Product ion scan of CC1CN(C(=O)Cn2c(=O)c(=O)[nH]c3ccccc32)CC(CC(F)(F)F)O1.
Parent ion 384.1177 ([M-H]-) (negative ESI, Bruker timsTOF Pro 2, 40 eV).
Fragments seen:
117.046(3) (C7H5N2-)
145.041(100) (C8H5N2O-)
173.036(20) (C9H5N2O2-)
201.031(5) (C10H5N2O3-)
